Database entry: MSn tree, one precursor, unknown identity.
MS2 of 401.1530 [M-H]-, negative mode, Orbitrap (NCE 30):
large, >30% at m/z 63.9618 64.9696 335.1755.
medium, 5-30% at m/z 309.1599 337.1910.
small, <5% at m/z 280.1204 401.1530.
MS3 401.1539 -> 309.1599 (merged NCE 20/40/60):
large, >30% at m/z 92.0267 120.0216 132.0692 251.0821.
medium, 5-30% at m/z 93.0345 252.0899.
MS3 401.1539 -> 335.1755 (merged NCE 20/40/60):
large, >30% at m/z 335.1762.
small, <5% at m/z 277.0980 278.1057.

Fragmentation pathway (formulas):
C21H25N2O4S- -(C2H4O2S)-> C19H21N2O2-
C21H25N2O4S- -(H2O2S)-> C21H23N2O2-
- Write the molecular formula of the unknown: C21H26N2O4S
- Compound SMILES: CCCCOc1ccc(C(=O)Nc2ccc(N3CCCCS3(=O)=O)cc2)cc1
